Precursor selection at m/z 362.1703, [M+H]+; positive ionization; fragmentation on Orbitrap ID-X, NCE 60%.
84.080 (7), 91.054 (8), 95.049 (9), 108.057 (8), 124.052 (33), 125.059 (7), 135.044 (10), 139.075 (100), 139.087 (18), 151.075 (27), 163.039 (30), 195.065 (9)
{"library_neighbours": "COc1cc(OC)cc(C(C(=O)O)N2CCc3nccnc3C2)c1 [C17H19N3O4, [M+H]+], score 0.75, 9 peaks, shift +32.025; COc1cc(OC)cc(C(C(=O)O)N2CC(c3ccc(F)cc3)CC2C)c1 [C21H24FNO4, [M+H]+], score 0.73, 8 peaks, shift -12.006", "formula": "C18H23N3O5", "fragments": "163.039 C9H7O3+; 151.075 C9H11O2+; 139.075 C8H11O2+", "groups": "carboxylic acid, methoxy, tertiary amine, benzene ring, piperidine", "smiles": "COc1cc(OC)cc(C(C(=O)O)N2CCCC(c3nc(C)no3)C2)c1"}
